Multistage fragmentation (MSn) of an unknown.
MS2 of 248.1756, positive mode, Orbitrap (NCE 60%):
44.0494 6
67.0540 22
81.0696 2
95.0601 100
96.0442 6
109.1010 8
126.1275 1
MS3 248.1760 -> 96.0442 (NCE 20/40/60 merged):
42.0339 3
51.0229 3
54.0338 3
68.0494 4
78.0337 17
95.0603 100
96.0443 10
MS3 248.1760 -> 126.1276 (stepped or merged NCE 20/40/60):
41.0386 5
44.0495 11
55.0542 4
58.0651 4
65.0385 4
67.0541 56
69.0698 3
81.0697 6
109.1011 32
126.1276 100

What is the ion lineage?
C14H22N3O+ -(C9H16N2)-> C5H6NO+
C14H22N3O+ -(C6H6N2O)-> C8H16N+
{"adduct": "[M+H]+", "formula": "C14H21N3O", "class": "N-arylamides", "smiles": "CC(N)C1CCC(C(=O)Nc2ccncc2)CC1"}
